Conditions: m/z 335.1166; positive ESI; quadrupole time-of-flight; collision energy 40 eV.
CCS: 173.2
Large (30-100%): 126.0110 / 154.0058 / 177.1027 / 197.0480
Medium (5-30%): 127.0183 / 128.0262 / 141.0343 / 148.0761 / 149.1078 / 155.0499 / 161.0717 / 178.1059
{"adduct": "[M+H]+", "formula": "C17H19ClN2O3", "smiles": "COc1ccccc1OC(C)CNC(=O)c1c(Cl)ccnc1C"}
